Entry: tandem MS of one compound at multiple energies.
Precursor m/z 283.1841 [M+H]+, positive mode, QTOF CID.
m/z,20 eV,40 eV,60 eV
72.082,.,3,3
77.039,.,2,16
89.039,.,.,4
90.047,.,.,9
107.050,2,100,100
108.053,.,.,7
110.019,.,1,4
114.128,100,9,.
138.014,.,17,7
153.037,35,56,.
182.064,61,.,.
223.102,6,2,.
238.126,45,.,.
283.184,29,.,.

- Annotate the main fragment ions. 238.126 C13H20NOS+; 182.064 C9H12NOS+; 153.037 C8H9OS+; 138.014 C7H6OS+; 114.128 C7H16N+; 77.039 C6H5+
- Elemental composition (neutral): C15H26N2OS
- Structural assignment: C(C)(C)C(CNCc1ccc(S(C)=O)cc1)N(C)C
- Identified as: (1-{[(4-methanesulfinylphenyl)methyl]amino}-3-methylbutan-2-yl)dimethylamine
